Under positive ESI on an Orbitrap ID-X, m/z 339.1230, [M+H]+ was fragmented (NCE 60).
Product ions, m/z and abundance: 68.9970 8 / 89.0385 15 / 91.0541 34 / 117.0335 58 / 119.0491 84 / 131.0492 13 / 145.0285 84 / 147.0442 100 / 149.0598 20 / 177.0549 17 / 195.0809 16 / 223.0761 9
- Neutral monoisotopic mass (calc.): 338.1154
- Candidate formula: C20H18O5
- Assign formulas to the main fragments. 147.0442 C9H7O2+, 145.0285 C9H5O2+, 119.0491 C8H7O+
- Compound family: Phenylpropanoids and polyketides > Diarylheptanoids > Linear diarylheptanoids
- Can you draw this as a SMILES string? COc1cc(C=CC(=O)CC(=O)C=Cc2ccc(O)cc2)ccc1O
- Assigned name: Demethoxycurcumin
- Genus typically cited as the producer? Curcuma
